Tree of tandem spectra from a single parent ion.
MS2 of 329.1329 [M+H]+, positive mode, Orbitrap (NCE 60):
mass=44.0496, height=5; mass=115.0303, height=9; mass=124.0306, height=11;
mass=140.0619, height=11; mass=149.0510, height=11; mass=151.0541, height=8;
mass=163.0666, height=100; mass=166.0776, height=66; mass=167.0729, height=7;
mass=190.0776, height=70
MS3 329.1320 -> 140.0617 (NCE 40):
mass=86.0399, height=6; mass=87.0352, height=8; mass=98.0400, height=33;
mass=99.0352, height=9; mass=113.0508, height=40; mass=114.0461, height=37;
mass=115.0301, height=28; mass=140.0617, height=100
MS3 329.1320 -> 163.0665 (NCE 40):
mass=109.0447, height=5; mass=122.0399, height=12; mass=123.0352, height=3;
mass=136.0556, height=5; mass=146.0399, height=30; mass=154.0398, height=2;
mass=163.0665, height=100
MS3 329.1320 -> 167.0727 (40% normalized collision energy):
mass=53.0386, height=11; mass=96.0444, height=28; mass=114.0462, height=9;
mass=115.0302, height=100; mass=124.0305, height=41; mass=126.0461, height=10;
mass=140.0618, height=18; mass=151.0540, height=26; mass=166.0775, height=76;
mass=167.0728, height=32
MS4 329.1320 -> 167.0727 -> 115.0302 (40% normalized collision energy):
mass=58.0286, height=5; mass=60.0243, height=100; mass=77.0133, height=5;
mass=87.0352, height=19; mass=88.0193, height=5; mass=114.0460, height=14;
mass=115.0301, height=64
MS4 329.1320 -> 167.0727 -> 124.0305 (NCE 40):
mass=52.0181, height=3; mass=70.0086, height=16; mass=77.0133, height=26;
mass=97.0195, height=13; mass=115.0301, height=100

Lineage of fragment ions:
C16H15F2N6+ -(C10H8FN3)-> C6H7FN3+
C16H15F2N6+ -(C9H7FN2)-> C7H8FN4+ -(C2H5N)-> C5H3FN3+
1. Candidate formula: C16H14F2N6
2. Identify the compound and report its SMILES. Fc1cnc(N2CCN(c3ncnc4ccc(F)cc34)CC2)nc1
